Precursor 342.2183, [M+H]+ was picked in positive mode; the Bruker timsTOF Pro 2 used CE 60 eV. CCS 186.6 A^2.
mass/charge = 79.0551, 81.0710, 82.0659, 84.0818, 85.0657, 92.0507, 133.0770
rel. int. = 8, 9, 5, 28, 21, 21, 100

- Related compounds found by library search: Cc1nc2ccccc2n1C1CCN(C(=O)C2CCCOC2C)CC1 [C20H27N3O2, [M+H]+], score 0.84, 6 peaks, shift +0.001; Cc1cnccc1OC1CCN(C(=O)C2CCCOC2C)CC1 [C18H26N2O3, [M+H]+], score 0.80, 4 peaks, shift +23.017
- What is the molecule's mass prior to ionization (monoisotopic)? 341.2103
- Candidate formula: C20H27N3O2
- Key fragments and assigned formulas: 133.0770 C8H9N2+, 92.0507 C6H6N+, 85.0657 C5H9O+, 84.0818 C5H10N+, 82.0659 C5H8N+, 81.0710 C6H9+, 79.0551 C6H7+
- Proposed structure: Cc1nc2ccccc2n1C1CCN(C(=O)CC(C)(O)C2CC2)CC1
- Known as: 3-cyclopropyl-3-hydroxy-1-[4-(2-methyl-1H-1,3-benzodiazol-1-yl)piperidin-1-yl]butan-1-one
